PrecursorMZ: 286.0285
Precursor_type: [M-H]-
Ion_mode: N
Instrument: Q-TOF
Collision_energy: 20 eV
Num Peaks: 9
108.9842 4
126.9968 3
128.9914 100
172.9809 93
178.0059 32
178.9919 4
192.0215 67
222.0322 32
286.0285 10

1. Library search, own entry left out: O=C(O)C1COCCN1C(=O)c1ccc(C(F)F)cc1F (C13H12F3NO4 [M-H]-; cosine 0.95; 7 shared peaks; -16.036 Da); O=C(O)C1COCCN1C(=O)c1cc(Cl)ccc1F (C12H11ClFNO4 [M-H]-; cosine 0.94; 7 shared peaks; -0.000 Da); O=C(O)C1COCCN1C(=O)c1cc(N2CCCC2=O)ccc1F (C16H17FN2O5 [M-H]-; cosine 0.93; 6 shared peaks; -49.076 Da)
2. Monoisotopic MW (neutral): 287.0361
3. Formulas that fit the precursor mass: C12H11ClFNO4 (-1.0 ppm), C7H12Cl2FN5O2 (+2.0 ppm), C13H6FN3O4 (+5.4 ppm); 47 CHNOPSFCl formulas within 10 ppm
4. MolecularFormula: C12H11ClFNO4
5. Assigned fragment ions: 222.0322 C11H9ClNO2-; 192.0215 C10H7ClNO-; 178.0059 C9H5ClNO-; 128.9914 C6H3ClF-; 108.9842 C6H2Cl-
6. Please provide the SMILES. O=C(O)C1COCCN1C(=O)c1ccc(Cl)cc1F
